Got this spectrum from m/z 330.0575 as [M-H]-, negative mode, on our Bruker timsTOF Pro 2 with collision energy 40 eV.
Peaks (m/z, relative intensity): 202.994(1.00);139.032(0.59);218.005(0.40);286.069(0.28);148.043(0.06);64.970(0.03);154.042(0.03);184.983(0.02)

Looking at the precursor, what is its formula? C14H17ClNO4S-. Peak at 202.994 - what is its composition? C8H8ClO2S-. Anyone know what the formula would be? C14H18ClNO4S. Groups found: carboxylic acid, sulfonamide, benzene ring, piperidine, aryl chloride. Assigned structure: C(=O)(O)C1CCN(S(=O)(=O)c2cc(C)c(Cl)cc2C)CC1.
